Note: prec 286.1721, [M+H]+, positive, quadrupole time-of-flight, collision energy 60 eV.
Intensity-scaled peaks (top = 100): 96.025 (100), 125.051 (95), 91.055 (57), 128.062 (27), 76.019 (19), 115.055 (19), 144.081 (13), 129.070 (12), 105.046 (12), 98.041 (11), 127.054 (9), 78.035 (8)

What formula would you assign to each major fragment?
144.081 C10H10N+; 129.070 C10H9+; 125.051 C6H6FN2+; 115.055 C9H7+; 105.046 C6H5N2+; 96.025 C5H3FN+; 91.055 C7H7+; 76.019 C5H2N+
The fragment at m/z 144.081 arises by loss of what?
C7H11FN2
Assigned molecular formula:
C17H20FN3
Putative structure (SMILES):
NCC1(c2ccccc2)CCN(c2ncccc2F)CC1
